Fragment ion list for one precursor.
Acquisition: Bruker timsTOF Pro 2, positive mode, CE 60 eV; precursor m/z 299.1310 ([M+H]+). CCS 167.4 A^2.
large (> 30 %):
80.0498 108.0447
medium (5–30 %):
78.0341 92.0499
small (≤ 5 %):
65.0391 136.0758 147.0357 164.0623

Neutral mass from [M+H]+: 299.1310 - 1.0073 = 298.1237 Da.
Mass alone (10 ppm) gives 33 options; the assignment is C16H15FN4O, error +2.5 ppm, RDBE 11.
Interpretation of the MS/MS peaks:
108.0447 C6H6NO+, loss of C10H10FN3
92.0499 C6H6N+, loss of C10H10FN3O
80.0498 C5H6N+, loss of C11H10FN3O
78.0341 C5H4N+, loss of C11H12FN3O
So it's CCOc1ncccc1CNc1ncnc2c(F)cccc12, which fits C16H15FN4O.
